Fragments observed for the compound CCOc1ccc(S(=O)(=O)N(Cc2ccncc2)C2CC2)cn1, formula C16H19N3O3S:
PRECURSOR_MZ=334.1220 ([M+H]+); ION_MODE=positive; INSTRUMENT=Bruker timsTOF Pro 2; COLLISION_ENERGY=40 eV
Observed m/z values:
peak_mz  RelativeIntensity
147.0925  28
145.0764  2
133.0764  39
120.0813  20
119.0608  100
106.0656  22
106.0527  4
104.0490  4
93.0578  16
92.0499  6
80.0498  9
79.0421  15
CCS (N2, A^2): 184.8
